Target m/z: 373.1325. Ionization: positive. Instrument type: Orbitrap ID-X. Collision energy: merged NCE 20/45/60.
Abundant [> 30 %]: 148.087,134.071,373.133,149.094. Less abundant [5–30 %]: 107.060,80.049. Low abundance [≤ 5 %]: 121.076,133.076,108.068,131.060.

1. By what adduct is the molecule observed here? [M+H]+
2. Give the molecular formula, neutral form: C18H20N4O3S
3. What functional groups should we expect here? lactam, aniline nitrogen, sulfonamide, benzene ring, pyrimidine
4. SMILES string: Cc1ncc(NS(=O)(=O)c2ccc3c(c2)CCCC(=O)N3)c(C2CC2)n1
